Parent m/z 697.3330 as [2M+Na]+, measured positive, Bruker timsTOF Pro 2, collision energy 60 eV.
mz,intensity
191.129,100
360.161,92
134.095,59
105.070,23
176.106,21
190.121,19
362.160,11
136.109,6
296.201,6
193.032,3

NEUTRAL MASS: 337.1712
PRECURSOR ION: C36H54N2NaO6S2+
FRAGMENTS: 360.161 C18H27NNaO3S+; 134.095 C7H13NNa+; 105.070 C8H9+
FORMULA: C18H27NO3S
RDBE: 6
GROUPS: amide; sulfone; benzene ring; piperidine
SMILES: Cc1ccccc1CS(=O)(=O)C(C)C(=O)N1CC(C)CC(C)C1
NAME: 1-(3,5-dimethylpiperidin-1-yl)-2-[(2-methylphenyl)methanesulfonyl]propan-1-one
